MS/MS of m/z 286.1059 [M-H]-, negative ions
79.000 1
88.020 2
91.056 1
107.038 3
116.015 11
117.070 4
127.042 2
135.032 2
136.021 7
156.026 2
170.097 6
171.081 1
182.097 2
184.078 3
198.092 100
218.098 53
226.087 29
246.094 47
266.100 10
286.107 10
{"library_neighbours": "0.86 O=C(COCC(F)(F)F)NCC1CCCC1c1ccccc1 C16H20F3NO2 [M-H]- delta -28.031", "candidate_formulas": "C14H16F3NO2 (-0.5 ppm), C12H21N3OS2 (+2.0 ppm), C13H22NO2PS (+8.0 ppm), C10H12F3N7 (+8.9 ppm), C7H19FN5O4P (-9.4 ppm); 32 CHNOPSFCl formulas within 10 ppm", "formula": "C14H16F3NO2", "rdbe": "6", "groups": "amide, benzene ring, trifluoromethyl", "smiles": "O=C(COCC(F)(F)F)NC1CC1Cc1ccccc1", "instrument": "Bruker timsTOF Pro 2", "collision_energy": "20 eV", "ccs": "164.7"}
